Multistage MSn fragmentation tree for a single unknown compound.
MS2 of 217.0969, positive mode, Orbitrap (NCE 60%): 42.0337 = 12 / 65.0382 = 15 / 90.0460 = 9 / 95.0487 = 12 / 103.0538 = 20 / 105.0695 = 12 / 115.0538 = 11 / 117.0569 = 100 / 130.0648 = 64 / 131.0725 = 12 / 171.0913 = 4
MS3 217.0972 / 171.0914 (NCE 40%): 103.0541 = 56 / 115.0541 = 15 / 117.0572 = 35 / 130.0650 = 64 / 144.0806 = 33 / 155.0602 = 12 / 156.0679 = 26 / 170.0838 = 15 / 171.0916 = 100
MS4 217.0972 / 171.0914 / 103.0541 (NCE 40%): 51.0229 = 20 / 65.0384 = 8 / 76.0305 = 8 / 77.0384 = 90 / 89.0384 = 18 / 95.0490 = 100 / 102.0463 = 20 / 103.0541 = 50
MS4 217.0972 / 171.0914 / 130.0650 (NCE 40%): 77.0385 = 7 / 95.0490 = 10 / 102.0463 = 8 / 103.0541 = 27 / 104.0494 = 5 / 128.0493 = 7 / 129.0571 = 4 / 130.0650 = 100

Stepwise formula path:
C12H13N2O2+, minus CH2O2 gives C11H11N2+, minus C2H3N gives C9H8N+
Adduct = [M+H]+
Formula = C12H12N2O2
Smiles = Cc1cc(C)n(-c2ccc(C(=O)O)cc2)n1
